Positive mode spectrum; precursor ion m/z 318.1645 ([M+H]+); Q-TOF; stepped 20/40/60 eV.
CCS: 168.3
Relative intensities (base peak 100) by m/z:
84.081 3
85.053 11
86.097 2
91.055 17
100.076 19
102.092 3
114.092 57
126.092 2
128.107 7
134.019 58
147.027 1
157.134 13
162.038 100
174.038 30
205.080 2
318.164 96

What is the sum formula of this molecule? C17H23N3OS. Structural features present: secondary amine, tertiary amine, benzene ring, morpholine, thiazole. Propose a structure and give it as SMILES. CCN1CCOC(CNCc2nc(-c3ccccc3)cs2)C1.
